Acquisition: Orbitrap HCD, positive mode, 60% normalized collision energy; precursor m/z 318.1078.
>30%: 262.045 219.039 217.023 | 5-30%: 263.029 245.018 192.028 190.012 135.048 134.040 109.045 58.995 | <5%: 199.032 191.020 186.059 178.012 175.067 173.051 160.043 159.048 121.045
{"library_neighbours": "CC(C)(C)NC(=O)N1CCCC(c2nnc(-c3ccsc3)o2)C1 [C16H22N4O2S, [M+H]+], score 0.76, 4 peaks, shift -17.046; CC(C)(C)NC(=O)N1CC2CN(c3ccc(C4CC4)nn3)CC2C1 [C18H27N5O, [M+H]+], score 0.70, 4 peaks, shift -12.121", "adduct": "[M+H]+", "formula": "C16H16FN3OS", "precursor_ion": "C16H17FN3OS+", "fragments": "262.045 C12H9FN3OS+; 245.018 C12H6FN2OS+; 219.039 C11H8FN2S+; 217.023 C11H6FN2S+; 109.045 C7H6F+", "smiles": "c1(-c2cn3c(C(=O)NC(C)(C)C)csc3n2)ccc(F)cc1"}
